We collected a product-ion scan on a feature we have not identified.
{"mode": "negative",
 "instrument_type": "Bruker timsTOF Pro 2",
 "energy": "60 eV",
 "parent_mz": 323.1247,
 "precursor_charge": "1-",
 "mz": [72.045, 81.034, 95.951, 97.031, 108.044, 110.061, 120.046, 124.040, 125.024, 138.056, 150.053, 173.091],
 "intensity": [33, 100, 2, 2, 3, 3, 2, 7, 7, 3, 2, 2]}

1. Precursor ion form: [M-H]-
2. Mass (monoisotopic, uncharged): 324.1321
3. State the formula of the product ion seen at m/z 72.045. C3H6NO-
4. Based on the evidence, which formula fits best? C15H20N2O6
5. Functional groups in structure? carboxylic acid, amide, morpholine, furan
6. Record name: 2-(N-{[4-(2-methylfuran-3-carbonyl)morpholin-2-yl]methyl}acetamido)acetic acid
7. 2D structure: CC(=O)N(CC(=O)O)CC1CN(C(=O)c2ccoc2C)CCO1
